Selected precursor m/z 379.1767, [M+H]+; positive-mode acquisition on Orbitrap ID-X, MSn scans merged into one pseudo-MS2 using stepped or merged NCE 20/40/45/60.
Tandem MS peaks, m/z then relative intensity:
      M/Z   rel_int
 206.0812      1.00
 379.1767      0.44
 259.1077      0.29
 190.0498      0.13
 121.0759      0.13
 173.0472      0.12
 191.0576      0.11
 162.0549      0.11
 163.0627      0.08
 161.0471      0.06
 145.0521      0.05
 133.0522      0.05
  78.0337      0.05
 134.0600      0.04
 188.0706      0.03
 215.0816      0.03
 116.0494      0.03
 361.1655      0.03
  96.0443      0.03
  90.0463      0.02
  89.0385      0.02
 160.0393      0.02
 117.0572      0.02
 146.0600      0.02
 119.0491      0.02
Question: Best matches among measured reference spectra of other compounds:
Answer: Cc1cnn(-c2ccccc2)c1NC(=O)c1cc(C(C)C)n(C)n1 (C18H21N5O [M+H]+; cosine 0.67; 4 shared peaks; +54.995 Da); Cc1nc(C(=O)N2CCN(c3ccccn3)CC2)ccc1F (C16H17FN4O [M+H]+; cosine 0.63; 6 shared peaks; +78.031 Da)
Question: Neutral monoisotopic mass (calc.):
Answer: 378.1692
Question: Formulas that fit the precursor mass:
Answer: C20H30Cl2F2 (+0.4 ppm), C21H22N4O3 (+0.6 ppm), C15H28Cl2N6O (-2.0 ppm), C18H23FN4O4 (-2.4 ppm), C17H31Cl2F3O (-2.6 ppm); 45 CHNOPSFCl formulas within 5 ppm
Question: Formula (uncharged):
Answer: C21H22N4O3
Question: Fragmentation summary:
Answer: 259.1077 C14H15N2O3+; 173.0472 C10H7NO2+; 145.0521 C9H7NO+; 121.0759 C7H9N2+; 78.0337 C5H4N+
Question: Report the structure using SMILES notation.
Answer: COc1ccc2nc(C(=O)N3CCN(c4ccccn4)CC3)cc(OC)c2c1
Question: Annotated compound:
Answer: 4,6-dimethoxy-2-[4-(pyridin-2-yl)piperazine-1-carbonyl]quinoline
